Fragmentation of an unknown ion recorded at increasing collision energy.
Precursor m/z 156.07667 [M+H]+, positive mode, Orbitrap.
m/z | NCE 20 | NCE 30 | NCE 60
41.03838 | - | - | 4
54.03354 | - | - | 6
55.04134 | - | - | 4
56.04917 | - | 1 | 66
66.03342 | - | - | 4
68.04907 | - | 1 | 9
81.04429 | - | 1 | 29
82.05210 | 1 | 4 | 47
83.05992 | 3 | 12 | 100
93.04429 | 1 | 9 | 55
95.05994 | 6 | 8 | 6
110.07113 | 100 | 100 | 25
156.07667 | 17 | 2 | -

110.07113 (C5H8N3+) is most intense at low collision energy but is overtaken by 83.05992 (C4H7N2+) at high collision energy.
FRAGMENTS: 110.07113 C5H8N3+; 93.04429 C5H5N2+; 83.05992 C4H7N2+; 82.05210 C4H6N2+; 81.04429 C4H5N2+; 56.04917 C3H6N+
FORMULA: C6H9N3O2
CLASS: Amino acids, peptides, and analogues
SMILES: C(=O)(O)C(N)Cc1cnc[nH]1
NAME: L-histidine
